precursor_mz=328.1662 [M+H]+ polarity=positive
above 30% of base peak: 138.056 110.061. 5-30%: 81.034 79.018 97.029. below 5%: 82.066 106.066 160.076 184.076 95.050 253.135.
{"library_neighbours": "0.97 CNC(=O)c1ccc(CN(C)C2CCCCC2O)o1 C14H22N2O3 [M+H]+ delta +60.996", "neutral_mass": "327.1583", "candidate_formulas": "C10H23ClFN7O2 (+1.1 ppm), C18H21N3O3 (+1.9 ppm), C11H26N3O6P (+9.2 ppm); 36 CHNOPSFCl formulas within 10 ppm", "formula": "C18H21N3O3", "smiles": "CNC(=O)c1ccc(CN(C)C2CCN(c3ccccc3)C2=O)o1", "instrument": "Bruker timsTOF Pro 2", "collision_energy": "40 eV", "ccs": "175.7"}
